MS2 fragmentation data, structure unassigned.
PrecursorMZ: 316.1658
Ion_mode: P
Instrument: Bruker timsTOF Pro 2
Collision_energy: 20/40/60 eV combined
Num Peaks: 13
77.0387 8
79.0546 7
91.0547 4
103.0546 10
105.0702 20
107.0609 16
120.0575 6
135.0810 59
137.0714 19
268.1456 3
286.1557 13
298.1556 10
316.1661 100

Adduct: [M+H]+
Neutral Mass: 315.1583
Neutral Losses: H2O (water) to 298.1556; CH2O (formaldehyde) to 286.1557
Formula: C17H21N3O3
Rdbe: 9
Smiles: COc1ccc(CCNC(=O)Cn2cc3c(n2)CCOC3)cc1
Name: N-[2-(4-methoxyphenyl)ethyl]-2-{2H,4H,6H,7H-pyrano[4,3-c]pyrazol-2-yl}acetamide
